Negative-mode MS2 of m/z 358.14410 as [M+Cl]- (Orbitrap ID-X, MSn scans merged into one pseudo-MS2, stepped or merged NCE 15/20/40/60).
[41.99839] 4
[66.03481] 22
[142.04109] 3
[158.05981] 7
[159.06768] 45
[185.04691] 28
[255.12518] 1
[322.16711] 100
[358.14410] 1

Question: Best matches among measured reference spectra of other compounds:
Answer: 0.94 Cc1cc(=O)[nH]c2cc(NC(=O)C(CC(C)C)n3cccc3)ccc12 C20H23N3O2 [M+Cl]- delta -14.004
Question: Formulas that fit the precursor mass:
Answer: C18H21N5O (+0.3 ppm), C14H26FNO6 (+0.9 ppm), C10H25N7O3S (+2.3 ppm); 11 CHNOPSFCl formulas within 5 ppm
Question: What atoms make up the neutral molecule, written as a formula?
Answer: C18H21N5O
Question: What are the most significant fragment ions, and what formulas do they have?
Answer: 322.16711 C18H20N5O-; 185.04691 C9H5N4O-; 159.06768 C8H7N4-; 158.05981 C8H6N4-; 66.03481 C4H4N-
Question: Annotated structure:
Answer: CC(C)CC(C(=O)Nc1cccc(-c2ncn[nH]2)c1)n1cccc1
